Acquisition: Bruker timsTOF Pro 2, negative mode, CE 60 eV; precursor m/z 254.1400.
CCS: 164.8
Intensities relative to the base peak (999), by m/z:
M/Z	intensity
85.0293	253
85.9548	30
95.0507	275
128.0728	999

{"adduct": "[M-H]-", "candidate_formulas": "C13H21NO4 (+0.9 ppm), C14H17N5 (-4.4 ppm), C7H22N5O3P (+4.9 ppm), C14H22FNS (+6.2 ppm); 8 CHNOPSFCl formulas within 10 ppm", "formula": "C13H21NO4", "smiles": "CC1(C(=O)O)CCN(C(=O)CC2CCCCO2)C1"}
